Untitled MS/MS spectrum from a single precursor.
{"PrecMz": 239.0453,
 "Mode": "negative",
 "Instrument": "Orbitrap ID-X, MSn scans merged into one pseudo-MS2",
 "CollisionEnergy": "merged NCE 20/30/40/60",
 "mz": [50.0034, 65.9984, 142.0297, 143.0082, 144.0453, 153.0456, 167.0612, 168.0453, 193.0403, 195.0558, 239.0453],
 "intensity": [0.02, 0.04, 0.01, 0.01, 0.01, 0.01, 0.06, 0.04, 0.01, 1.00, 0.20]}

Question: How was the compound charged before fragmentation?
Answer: [M-H]-
Question: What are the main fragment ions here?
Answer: 195.0558 C12H7N2O-, 167.0612 C11H7N2-
Question: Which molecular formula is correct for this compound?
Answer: C13H8N2O3
Question: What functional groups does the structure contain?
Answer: carboxylic acid; benzene ring; pyridine
Question: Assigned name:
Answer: 1,4-DPCA
Question: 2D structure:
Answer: O=C(O)c1c[nH]c2c(ccc3cccnc32)c1=O
